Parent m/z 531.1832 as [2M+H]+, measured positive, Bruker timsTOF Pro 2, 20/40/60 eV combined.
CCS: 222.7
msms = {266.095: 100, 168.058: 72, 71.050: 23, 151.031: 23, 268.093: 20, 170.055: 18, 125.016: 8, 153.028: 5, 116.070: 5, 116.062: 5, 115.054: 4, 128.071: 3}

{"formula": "C14H16ClNO2", "fragments": "266.095 C14H17ClNO2+, 168.058 C9H11ClN+, 151.031 C9H8Cl+, 125.016 C7H6Cl+, 71.050 C4H7O+", "smiles": "C1(C(=O)NC2CC2c2cccc(Cl)c2)CCCO1"}
